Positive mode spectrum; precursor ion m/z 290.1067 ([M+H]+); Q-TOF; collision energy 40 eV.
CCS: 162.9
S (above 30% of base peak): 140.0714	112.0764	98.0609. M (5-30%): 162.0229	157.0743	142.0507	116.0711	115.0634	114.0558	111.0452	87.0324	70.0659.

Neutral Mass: 289.0984
Precursor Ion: C12H20NO5S+
Fragments: 157.0743 C7H11NO3+, 142.0507 C6H8NO3+, 140.0714 C7H10NO2+, 116.0711 C5H10NO2+, 114.0558 C5H8NO2+, 112.0764 C6H10NO+, 98.0609 C5H8NO+, 87.0324 C3H5NO2+
Diagnostic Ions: 70.0659 = pyrrolinium (proline/pyrrolidine immonium)
Formula: C12H19NO5S
Rdbe: 4
Groups: carboxylic acid; amide; pyrrolidine
Smiles: O=C(O)C1CCN(C(=O)CS(=O)(=O)C2CCCC2)C1
